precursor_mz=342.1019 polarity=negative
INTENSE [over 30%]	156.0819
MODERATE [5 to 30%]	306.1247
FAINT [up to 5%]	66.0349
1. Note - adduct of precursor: [M+Cl]-
2. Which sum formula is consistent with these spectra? C18H17N3O2
3. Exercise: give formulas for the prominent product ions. 306.1247 C18H16N3O2-, 156.0819 C11H10N-, 66.0349 C4H4N-
4. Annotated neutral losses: ClH (hydrogen chloride) to 306.1247
5. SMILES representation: COc1ccc(NC(=O)C(c2ccccc2)n2cccc2)cn1
6. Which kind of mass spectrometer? Orbitrap ID-X, MSn scans merged into one pseudo-MS2
7. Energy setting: stepped or merged NCE 15/20/40/60
